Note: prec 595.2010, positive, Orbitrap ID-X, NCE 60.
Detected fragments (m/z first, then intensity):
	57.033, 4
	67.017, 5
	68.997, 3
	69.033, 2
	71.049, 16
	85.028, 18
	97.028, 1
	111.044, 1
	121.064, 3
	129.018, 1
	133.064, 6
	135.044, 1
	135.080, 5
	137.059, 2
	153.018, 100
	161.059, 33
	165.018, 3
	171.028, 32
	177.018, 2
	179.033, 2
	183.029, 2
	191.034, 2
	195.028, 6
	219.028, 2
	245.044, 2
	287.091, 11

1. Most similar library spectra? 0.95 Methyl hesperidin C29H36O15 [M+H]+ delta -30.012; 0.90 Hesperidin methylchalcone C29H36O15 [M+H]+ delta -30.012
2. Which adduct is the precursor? [M+H]+
3. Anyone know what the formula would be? C28H34O14
4. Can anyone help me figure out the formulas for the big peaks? 171.028 C7H7O5+; 161.059 C10H9O2+; 153.018 C7H5O4+
5. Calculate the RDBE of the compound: 12
6. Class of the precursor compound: Phenylpropanoids and polyketides > Flavonoids
7. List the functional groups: ketone, phenol, alcohol, methoxy, glycoside, benzene ring
8. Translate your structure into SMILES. COc1ccc(C2CC(=O)c3c(O)cc(OC4OC(CO)C(O)C(O)C4OC4OC(C)C(O)C(O)C4O)cc3O2)cc1
9. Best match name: Poncirin
10. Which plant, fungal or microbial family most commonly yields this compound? Rutaceae
